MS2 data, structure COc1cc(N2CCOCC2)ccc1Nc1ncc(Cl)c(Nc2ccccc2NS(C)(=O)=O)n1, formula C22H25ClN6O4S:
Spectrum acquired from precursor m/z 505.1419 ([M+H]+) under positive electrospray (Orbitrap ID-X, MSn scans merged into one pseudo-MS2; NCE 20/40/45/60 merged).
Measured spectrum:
s [> 30 %] | 135.0554 [C7H7N2O+]	150.0789	208.1210	505.1417 [C22H26ClN6O4S+]
m [5–30 %] | 107.0605 [C6H7N2+]	165.1025 [C9H13N2O+]	193.1101	219.0437
